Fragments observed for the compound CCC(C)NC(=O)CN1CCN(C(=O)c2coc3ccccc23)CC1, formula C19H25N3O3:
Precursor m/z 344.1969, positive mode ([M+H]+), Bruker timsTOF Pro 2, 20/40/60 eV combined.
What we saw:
344.1976 [337] C19H26N3O3+; 243.1137 [353] C14H15N2O2+; 188.0717 [60] C11H10NO2+; 145.0297 [1000] C9H5O2+; 117.0340 [24] C8H5O+; 99.0924 [184] C5H11N2+; 89.0392 [87] C7H5+
CCS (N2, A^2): 193.5
